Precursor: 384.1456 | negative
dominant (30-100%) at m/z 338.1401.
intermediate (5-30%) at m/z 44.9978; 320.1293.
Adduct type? [M+HCOO]-
Molecular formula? C20H21NO4
Annotated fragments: 338.1401 C20H20NO4-, 320.1293 C20H18NO3-, 44.9978 CHO2-
Q: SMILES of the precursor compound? COC(=O)c1ccc(C(=O)NCC2(O)CCc3ccccc3C2)cc1
Instrument: Orbitrap ID-X
Energy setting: NCE 15%
